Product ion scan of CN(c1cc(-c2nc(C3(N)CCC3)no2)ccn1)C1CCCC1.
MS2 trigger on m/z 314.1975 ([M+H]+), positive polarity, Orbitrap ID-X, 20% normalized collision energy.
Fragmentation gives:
#mass/charge,RelativeIntensity,annotation
70.065,55,C4H8N+
135.055,4,
177.077,43,C8H9N4O+
229.109,5,C12H13N4O+
245.140,100,C13H17N4O+
246.135,4,C12H16N5O+
297.171,3,C17H21N4O+
314.198,12,C17H24N5O+
